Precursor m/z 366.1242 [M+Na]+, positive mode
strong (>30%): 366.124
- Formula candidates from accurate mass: C18H21N3O2S (-1.4 ppm), C18H18F5N (-2.8 ppm), C26H17N (-3.3 ppm), C9H20F2N7O3P (+4.8 ppm); 28 CHNOPSFCl formulas within 5 ppm
- From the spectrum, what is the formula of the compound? C18H21N3O2S
- Instrument: Orbitrap ID-X
- Collision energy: merged NCE 20/45/60
